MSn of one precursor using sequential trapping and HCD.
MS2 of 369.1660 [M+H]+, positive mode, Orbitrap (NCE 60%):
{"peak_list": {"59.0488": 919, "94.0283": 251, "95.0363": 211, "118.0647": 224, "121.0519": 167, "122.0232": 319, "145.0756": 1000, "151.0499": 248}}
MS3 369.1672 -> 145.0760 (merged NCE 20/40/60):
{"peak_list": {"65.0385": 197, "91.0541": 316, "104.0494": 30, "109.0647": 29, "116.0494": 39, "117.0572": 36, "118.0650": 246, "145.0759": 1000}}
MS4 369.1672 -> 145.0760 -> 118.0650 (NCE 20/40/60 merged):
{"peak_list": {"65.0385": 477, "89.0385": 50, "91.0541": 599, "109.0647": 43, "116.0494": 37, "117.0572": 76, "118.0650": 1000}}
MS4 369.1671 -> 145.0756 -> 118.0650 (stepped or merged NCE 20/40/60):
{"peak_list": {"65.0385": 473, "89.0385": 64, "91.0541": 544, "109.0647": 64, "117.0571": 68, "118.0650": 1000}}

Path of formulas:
C18H21N6O3+ -(C9H12N4O3)-> C9H9N2+ -(CHN)-> C8H8N+
C18H21N6O3+ -(C9H12N4O3)-> C9H9N2+ -(CHN)-> C8H8N+
formula: C18H20N6O3
smiles: COCCOc1cc(C(=O)NCc2nnnn2-c2ccc(C)cc2)ccn1
